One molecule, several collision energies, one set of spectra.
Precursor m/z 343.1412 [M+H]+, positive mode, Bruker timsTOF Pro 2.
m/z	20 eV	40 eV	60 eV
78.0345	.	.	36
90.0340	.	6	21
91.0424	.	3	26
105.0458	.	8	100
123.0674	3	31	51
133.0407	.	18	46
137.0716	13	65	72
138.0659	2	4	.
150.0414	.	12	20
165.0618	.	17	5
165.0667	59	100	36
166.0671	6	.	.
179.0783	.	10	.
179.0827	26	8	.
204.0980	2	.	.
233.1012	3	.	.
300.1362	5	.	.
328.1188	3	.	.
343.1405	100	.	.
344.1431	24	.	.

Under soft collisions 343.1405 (C17H19N4O4+) leads; under hard collisions 105.0458 (C6H5N2+) leads.
{"fragments": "179.0827 C9H11N2O2+, 165.0667 C8H9N2O2+, 137.0716 C7H9N2O+, 105.0458 C6H5N2+, 91.0424 C6H5N+, 90.0340 C6H4N+, 78.0345 C5H4N+", "formula": "C17H18N4O4", "smiles": "c1(OC)cc(CNc2nc(-c3ccc(OC)c(OC)c3)no2)ccn1"}
